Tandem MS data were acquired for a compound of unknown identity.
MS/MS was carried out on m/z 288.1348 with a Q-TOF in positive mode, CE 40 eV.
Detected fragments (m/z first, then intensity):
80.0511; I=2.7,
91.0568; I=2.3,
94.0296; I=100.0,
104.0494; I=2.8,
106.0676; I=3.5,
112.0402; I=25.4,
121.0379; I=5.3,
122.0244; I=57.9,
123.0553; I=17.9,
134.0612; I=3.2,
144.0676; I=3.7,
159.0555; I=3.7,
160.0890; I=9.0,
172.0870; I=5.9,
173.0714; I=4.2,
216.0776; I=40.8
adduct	[M+H-CH3OH]+
neutral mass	319.1532
precursor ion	C15H18N3O3+
fragments	216.0776 C11H10N3O2+; 160.0890 C9H10N3+; 123.0553 C6H7N2O+; 122.0244 C6H4NO2+; 94.0296 C5H4NO+
formula	C16H21N3O4
smiles	O(C)C1(c2noc(-c3ncccc3OC(C)C)n2)CCOCC1
